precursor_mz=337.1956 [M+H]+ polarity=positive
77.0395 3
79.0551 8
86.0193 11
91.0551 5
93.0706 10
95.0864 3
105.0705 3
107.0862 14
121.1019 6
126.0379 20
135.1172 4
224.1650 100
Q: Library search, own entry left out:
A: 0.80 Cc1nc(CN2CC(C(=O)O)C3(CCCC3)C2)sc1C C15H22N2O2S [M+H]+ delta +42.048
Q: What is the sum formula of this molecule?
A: C18H28N2O2S
Q: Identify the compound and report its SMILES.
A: Cc1nc(CN2CCC3(CCC(CC(=O)O)CC3)CC2)sc1C
Q: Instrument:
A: Bruker timsTOF Pro 2
Q: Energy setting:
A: 60 eV
